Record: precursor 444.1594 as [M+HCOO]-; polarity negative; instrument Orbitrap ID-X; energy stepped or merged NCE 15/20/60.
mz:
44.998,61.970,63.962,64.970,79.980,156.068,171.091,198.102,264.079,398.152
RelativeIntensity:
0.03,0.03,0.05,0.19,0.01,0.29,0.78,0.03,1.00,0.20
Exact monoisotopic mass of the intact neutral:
399.1617
Assigned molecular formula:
C21H25N3O3S
Canonical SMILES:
c1(-c2ccnn2C)ccc(CCNS(=O)(=O)CCc2ccc(OC)cc2)cc1
